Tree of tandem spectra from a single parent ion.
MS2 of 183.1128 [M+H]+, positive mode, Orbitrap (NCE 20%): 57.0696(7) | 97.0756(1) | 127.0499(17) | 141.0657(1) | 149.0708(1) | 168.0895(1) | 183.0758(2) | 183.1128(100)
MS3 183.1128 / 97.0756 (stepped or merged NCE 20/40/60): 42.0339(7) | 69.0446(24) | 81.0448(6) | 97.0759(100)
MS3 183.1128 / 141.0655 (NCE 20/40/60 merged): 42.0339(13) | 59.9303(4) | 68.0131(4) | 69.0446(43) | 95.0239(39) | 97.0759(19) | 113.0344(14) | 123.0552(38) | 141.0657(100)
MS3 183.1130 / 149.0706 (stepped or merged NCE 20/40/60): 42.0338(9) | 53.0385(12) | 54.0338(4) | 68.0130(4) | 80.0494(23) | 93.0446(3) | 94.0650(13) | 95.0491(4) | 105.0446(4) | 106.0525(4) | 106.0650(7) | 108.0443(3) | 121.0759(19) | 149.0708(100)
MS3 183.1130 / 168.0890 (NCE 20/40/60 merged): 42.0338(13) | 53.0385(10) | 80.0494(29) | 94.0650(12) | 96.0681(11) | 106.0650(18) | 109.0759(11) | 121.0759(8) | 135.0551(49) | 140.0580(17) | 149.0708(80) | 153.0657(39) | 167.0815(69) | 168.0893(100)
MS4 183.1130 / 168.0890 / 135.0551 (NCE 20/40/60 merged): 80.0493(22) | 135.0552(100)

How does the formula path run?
C9H15N2O2+, minus C3H6 gives C6H9N2O2+
C9H15N2O2+, minus CH6O gives C8H9N2O+
C9H15N2O2+, minus CH3 gives C8H12N2O2+, minus CH5O gives C7H7N2O+
Formula	C9H14N2O2
Smiles	c1(C(=O)O)cn(C)nc1C(C)(C)C
